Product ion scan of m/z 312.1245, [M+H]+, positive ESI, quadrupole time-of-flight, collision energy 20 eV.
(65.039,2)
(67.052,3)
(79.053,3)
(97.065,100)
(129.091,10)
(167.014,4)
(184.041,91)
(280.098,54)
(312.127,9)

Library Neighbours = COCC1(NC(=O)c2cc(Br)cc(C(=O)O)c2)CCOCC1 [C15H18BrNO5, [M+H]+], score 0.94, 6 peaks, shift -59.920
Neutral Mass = 311.1169
Candidate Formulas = C15H18FNO5 (+1.0 ppm), C18H17NO4 (+4.7 ppm), C10H21N3O6S (+6.8 ppm), C13H18ClN5O2 (+7.5 ppm); 40 CHNOPSFCl formulas within 10 ppm
Formula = C15H18FNO5
Precursor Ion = C15H19FNO5+
Smiles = COCC1(NC(=O)c2ccc(C(=O)O)cc2F)CCOCC1
